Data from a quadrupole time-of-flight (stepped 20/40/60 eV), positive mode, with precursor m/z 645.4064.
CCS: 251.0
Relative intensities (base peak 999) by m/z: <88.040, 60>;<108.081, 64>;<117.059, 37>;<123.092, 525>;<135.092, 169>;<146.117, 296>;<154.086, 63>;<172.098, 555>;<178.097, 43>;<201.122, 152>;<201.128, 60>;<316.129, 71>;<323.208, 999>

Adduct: [2M+H]+
Neutral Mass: 322.2005
Formula: C16H26N4O3
Groups: alcohol, methoxy, urea, pyrrolidine, pyrazole
Smiles: COC1CN(C(=O)NCc2c(C3CC3)cnn2C)C(C)(CO)C1
